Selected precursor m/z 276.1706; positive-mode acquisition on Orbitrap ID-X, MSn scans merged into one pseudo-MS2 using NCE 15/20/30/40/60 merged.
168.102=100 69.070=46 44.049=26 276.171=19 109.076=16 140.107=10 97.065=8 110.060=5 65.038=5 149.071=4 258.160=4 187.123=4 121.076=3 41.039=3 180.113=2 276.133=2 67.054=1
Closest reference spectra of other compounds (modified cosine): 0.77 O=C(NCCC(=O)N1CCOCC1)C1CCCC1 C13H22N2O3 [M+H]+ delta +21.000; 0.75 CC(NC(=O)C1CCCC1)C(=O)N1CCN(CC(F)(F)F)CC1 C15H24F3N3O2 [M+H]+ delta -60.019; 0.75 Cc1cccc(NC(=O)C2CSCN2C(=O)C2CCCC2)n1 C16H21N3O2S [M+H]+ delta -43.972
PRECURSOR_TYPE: [M+H]+
What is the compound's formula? C15H21N3O2
Calculated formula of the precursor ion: C15H22N3O2+
Formula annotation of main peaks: 168.102 C9H14NO2+; 140.107 C8H14NO+; 109.076 C6H9N2+; 69.070 C5H9+; 44.049 C2H6N+
Can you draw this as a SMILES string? Cc1ccnc(NC(=O)CN(C)C(=O)C2CCCC2)c1
